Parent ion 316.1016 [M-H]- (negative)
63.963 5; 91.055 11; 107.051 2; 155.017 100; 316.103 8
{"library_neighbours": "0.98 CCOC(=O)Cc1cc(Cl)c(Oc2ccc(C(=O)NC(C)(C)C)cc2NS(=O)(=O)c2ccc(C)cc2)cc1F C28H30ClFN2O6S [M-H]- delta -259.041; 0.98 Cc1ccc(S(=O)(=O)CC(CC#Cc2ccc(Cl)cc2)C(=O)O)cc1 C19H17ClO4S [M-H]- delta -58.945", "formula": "C17H19NO3S", "name": "3-(4-methylbenzenesulfonyl)-N-(2-methylphenyl)propanamide", "smiles": "Cc1ccc(S(=O)(=O)CCC(=O)Nc2ccccc2C)cc1", "instrument": "Bruker timsTOF Pro 2", "collision_energy": "stepped 20/40/60 eV", "ccs": "166.8"}
